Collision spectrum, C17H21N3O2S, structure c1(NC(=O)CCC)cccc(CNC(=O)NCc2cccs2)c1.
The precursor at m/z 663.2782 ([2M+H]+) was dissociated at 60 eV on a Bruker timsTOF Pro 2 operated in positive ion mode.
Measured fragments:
> (97.011 : 1.000) (C5H5S+)
> (176.107 : 0.348) (C11H14NO+)
> (202.069 : 0.280)
> (272.110 : 0.233)
> (219.114 : 0.046) (C12H15N2O2+)
> (149.073 : 0.032)
> (161.071 : 0.027) (C9H9N2O+)
CCS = 247.9
